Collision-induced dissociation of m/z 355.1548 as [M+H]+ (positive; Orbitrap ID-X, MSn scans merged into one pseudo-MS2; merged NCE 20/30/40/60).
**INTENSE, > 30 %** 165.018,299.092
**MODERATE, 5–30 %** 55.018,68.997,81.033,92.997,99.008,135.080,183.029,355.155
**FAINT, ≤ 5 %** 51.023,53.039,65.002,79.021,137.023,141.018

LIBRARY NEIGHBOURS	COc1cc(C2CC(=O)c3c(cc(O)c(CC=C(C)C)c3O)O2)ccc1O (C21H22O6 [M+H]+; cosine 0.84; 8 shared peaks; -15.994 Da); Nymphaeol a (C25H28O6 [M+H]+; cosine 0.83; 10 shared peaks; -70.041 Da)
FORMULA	C21H22O5
FRAGMENTS	299.092 C17H15O5+; 165.018 C8H5O4+; 135.080 C9H11O+; 92.997 C5HO2+; 81.033 C5H5O+; 68.997 C3HO2+; 55.018 C3H3O+; 53.039 C4H5+
RDBE	11
SMILES	COc1ccc(C2CC(=O)c3c(cc(O)c(CC=C(C)C)c3O)O2)cc1
